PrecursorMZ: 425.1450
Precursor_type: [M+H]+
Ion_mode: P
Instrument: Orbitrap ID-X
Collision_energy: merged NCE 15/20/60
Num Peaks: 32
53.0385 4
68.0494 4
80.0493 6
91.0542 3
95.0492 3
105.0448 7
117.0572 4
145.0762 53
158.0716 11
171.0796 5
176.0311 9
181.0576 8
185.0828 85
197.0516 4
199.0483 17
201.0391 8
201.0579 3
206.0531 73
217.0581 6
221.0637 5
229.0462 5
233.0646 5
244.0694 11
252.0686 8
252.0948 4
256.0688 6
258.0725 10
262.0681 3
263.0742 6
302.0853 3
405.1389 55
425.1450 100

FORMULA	C20H15F3N8
SMILES	Cn1cc2cc(C(F)(F)c3nnc4ccc(-c5cnn(C6CC6)c5)nn34)c(F)cc2n1
NAME	Bozitinib
